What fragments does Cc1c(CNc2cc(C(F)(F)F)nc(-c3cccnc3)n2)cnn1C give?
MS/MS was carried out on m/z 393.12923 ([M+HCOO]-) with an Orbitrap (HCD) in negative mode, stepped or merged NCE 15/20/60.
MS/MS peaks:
347.12350 100
239.05503 88
65.01399 25
44.99773 3
